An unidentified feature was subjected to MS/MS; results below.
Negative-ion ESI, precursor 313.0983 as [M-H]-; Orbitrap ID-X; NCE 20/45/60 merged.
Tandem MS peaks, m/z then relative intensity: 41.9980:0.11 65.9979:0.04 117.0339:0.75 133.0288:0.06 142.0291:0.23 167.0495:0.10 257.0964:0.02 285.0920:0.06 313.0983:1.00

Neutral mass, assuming [M-H]-: 313.0983 + 1.0073 = 314.1056 Da.
Within 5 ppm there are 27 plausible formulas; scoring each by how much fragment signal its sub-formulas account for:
C20H14N2O2 +0.2 ppm, 100%
C11H16FN6O2P -0.2 ppm, 100%
C10H12F2N8O2 +1.4 ppm, 95%
C17H15FN2O3 -3.5 ppm, 100%
Tied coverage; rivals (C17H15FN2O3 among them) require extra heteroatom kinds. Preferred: C20H14N2O2, +0.2 ppm, RDBE 15.
Working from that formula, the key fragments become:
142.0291 C9H4NO-, loss of C11H9NO
117.0339 C8H5O-, loss of C12H8N2O
41.9980 CNO-, loss of C19H13NO; cyanate
In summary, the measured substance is O=C(NN=Cc1cccc2ccccc12)c1cc2ccccc2o1, of composition C20H14N2O2.
